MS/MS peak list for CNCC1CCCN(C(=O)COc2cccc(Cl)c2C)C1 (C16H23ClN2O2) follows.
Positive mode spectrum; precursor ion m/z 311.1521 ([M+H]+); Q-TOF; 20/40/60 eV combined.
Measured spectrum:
# 30-100%
311.153 [C16H24ClN2O2+]
# 5-30%
70.066 [C4H8N+] 82.066 [C5H8N+] 84.082 [C5H10N+] 98.097 [C6H12N+] 112.076 [C6H10NO+] 125.016 [C7H6Cl+] 127.100 [C7H13NO+] 155.026 [C8H8ClO+] 280.110 [C15H19ClNO2+]
# 0-5%
89.039 [C7H5+] 91.055 [C7H7+] 96.081 [C6H10N+] 97.089 [C6H11N+] 126.092 [C7H12NO+] 127.032 [C7H8Cl+] 139.099 [C8H13NO+] 198.069 [C10H13ClNO+] 293.142 [C16H22ClN2O+]
CCS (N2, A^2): 170.1
